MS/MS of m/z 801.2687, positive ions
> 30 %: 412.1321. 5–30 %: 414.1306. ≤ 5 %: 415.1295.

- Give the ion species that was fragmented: [2M+Na]+
- Molecular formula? C19H23N3O4S
- Precursor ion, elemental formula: C38H46N6NaO8S2+
- Instrument: Bruker timsTOF Pro 2
- CE: 20/40/60 eV combined
- CCS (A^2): 277.4
